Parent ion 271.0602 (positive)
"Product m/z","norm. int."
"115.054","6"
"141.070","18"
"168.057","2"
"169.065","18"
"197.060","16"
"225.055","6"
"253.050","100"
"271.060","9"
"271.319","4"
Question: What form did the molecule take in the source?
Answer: [M+H]+
Question: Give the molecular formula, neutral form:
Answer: C15H10O5
Question: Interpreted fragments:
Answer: 253.050 C15H9O4+; 225.055 C14H9O3+; 197.060 C13H9O2+
Question: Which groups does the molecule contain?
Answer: phenol, benzene ring
Question: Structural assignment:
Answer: Cc1cc(O)c2c(=O)c3c(O)cccc3c(=O)oc2c1
Question: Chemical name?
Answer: Alternaphenol B
Question: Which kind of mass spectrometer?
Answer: Orbitrap ID-X
Question: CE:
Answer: stepped or merged NCE 15/20/60
